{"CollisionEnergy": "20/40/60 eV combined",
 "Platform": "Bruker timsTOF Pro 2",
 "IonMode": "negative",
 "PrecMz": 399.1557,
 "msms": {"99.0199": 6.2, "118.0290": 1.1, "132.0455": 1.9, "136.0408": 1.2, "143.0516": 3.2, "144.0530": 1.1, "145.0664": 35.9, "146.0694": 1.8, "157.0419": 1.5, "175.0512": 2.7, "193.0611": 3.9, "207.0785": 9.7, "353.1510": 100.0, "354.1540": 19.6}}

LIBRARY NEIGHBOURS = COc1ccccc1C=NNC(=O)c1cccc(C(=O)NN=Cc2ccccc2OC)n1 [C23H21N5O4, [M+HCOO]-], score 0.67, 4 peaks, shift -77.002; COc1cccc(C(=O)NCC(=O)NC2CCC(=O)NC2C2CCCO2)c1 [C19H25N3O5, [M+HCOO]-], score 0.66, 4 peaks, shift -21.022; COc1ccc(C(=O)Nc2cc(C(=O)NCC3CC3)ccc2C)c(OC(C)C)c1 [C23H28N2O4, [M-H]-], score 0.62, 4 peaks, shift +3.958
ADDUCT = [M+HCOO]-
FORMULA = C20H22N2O4
PRECURSOR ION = C21H23N2O6-
FRAGMENTS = 353.1510 C20H21N2O4-; 207.0785 C10H11N2O3-; 193.0611 C9H9N2O3-; 145.0664 C10H9O-; 99.0199 C3H3N2O2-
SMILES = COc1ccccc1C(=O)NCC(=O)NC1CCCc2c(O)cccc21
